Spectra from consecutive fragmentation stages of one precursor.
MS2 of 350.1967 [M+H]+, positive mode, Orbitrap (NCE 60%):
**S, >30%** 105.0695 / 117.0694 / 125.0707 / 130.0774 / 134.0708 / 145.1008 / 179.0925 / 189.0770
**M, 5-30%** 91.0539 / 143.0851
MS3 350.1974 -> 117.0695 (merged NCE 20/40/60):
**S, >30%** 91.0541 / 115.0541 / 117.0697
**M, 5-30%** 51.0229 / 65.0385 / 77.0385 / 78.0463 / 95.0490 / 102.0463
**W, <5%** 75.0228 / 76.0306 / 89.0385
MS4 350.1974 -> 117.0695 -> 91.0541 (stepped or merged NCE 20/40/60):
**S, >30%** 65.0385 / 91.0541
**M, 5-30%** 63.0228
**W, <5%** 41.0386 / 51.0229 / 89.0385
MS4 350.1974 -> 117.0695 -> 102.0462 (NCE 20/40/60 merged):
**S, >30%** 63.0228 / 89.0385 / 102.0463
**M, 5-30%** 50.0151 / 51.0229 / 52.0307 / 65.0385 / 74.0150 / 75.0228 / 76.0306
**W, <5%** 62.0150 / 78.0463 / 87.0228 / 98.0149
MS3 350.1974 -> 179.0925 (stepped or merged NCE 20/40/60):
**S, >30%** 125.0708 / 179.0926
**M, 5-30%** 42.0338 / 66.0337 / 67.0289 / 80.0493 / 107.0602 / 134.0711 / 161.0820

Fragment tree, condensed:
C20H24N5O+ -(C11H15N5O)-> C9H9+ -(C2H2)-> C7H7+
C20H24N5O+ -(C11H15N5O)-> C9H9+ -(CH3)-> C8H6+
{"formula": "C20H23N5O", "smiles": "Cc1cc(C)n2nc(CC(=O)N3CCCC3c3ccccc3C)nc2n1"}
